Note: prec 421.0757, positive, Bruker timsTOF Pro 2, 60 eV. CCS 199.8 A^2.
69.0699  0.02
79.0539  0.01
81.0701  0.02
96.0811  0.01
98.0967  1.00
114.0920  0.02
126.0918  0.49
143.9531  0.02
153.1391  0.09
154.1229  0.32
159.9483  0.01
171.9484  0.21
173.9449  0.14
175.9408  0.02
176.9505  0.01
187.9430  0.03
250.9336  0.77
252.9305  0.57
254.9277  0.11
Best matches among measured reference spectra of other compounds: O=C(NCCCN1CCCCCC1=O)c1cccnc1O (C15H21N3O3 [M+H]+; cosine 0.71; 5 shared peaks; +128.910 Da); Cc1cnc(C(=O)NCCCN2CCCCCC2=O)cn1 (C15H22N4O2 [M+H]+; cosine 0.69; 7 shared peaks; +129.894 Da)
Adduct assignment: [M+H]+
Which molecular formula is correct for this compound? C17H22Cl2N2O4S
Any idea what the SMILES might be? C1CCCCN(CCCNC(=O)c2cc(S(C)(=O)=O)c(Cl)cc2Cl)C1=O
